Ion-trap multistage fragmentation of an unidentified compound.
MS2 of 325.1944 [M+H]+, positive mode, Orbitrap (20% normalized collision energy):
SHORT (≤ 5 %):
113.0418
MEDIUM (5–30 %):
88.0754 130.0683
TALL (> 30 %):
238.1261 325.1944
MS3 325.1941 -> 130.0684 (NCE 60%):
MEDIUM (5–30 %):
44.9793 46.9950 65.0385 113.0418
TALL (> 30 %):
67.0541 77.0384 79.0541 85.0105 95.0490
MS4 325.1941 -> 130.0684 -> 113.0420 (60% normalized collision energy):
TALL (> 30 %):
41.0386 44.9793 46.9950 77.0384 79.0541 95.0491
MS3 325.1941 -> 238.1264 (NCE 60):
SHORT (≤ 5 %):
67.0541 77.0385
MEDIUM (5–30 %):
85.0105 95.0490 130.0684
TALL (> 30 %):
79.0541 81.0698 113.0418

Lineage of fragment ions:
C17H29N2O2S+ -(C11H17NO2)-> C6H12NS+ -(H3N)-> C6H9S+
C17H29N2O2S+ -(C4H9NO)-> C13H20NOS+
Provide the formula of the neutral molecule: C17H28N2O2S
Write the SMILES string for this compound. O=C(NCC1(N2CCOCC2)CCSCC1)C1CC=CCC1
